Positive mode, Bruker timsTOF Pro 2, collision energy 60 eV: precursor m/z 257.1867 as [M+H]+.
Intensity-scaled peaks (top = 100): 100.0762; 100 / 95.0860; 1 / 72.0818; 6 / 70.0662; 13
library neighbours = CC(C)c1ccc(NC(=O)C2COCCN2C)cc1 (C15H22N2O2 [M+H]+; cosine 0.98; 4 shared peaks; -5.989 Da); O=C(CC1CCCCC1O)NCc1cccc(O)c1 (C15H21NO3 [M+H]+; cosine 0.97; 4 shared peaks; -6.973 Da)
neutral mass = 256.1787
candidate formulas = C13H24N2O3 (+2.9 ppm), C11H21FN6 (-6.8 ppm), C13H24F4 (-7.8 ppm)
formula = C13H24N2O3
fragments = 100.0762 C5H10NO+, 72.0818 C4H10N+, 70.0662 C4H8N+
diagnostic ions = 100.0762 = methylene-morpholinium
smiles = O=C(CN1CCOCC1)NCC1(O)CCCCC1
